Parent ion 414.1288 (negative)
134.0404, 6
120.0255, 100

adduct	[M+HCOO]-
candidate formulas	C20H20FN3OS (-1.4 ppm), C9H22F3N5O5S (+3.3 ppm), C14H19N5O7 (+5.8 ppm), C23H16FN3O (+7.7 ppm), C10H23F3N3O6P (+8.0 ppm); 93 CHNOPSFCl formulas within 10 ppm
formula	C20H20FN3OS
smiles	Cc1c(NCc2cc(F)ccc2C#N)cccc1C(=O)N1CCSCC1
instrument	Bruker timsTOF Pro 2
collision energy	60 eV
ccs	197.5
